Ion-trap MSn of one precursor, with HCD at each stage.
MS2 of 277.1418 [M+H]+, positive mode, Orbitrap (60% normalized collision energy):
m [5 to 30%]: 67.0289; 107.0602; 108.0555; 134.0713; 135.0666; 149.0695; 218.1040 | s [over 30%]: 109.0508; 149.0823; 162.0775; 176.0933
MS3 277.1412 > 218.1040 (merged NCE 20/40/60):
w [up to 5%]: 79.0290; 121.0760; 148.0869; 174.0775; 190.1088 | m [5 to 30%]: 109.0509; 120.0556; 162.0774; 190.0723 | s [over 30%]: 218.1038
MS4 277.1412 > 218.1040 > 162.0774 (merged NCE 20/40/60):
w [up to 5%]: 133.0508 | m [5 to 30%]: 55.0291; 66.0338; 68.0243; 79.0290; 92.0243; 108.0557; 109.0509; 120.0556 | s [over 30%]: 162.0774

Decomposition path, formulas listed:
C12H17N6O2+ -(C2H5NO)-> C10H12N5O+ -(C3H4O)-> C7H8N5+
formula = C12H16N6O2
smiles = CNC(=O)C1CN(c2cc(C)nc3ncnn23)CCO1
